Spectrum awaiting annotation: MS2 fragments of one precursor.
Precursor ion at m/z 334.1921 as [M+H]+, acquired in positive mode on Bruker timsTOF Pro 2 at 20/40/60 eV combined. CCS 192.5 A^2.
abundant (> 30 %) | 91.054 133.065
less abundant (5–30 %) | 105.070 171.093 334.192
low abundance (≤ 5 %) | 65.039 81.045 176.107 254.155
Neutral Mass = 333.1841
Precursor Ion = C21H24N3O+
Fragments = 171.093 C11H11N2+, 133.065 C9H9O+, 105.070 C8H9+, 91.054 C7H7+
Diagnostic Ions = 91.054 = benzyl/tropylium
Formula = C21H23N3O
Rdbe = 12
Groups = amide, benzene ring, pyrazole
Smiles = c1(Cn2cc(CN(C)C(=O)c3ccc(C)c(C)c3)cn2)ccccc1
Name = N-[(1-benzyl-1H-pyrazol-4-yl)methyl]-N,3,4-trimethylbenzamide
